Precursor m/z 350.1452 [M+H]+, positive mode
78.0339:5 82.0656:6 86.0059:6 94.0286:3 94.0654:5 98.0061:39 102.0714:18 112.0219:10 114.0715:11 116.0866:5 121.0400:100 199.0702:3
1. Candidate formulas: C11H24FNO10 (-1.4 ppm), C16H20FN5OS (+1.9 ppm), C11H20F5N5S (+5.6 ppm), C10H20ClF4N7 (-7.3 ppm); 62 CHNOPSFCl formulas within 10 ppm
2. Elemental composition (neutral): C16H20FN5OS
3. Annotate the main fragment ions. 121.0400 C6H5N2O+, 114.0715 C6H9FN+, 112.0219 C5H6NS+, 102.0714 C5H9FN+, 98.0061 C4H4NS+, 86.0059 C3H4NS+, 82.0656 C5H8N+, 78.0339 C5H4N+
4. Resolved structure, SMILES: CN(CC1CC(F)CN1Cc1nccs1)C(=O)Nc1cccnc1
5. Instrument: Bruker timsTOF Pro 2
6. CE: 60 eV
7. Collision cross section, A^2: 176.0
